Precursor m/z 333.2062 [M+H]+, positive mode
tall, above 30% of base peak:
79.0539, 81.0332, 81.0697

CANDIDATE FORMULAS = C20H28O4 (+0.5 ppm), C11H22F2N10 (-2.3 ppm), C13H25F5N4 (-3.1 ppm), C14H29N4O3P (+3.6 ppm), C21H29FS (+4.6 ppm); 12 CHNOPSFCl formulas within 5 ppm
FORMULA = C20H28O4
CLASS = Lipids and lipid-like molecules > Prenol lipids > Diterpenoids
NP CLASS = Terpenoids > Diterpenoids > Colensane and Clerodane diterpenoids
NAME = 5-[2-(FURAN-3-YL)ETHYL]-8-HYDROXY-5,6,8A-TRIMETHYL-3,4,4A,6,7,8-HEXAHYDRONAPHTHALENE-1-CARBOXYLIC ACID
SMILES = CC1CC(O)C2(C)C(C(=O)O)=CCCC2C1(C)CCc1ccoc1
REPORTED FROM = Duranta erecta, Dodonaea viscosa
INSTRUMENT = Orbitrap ID-X
COLLISION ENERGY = NCE 60%
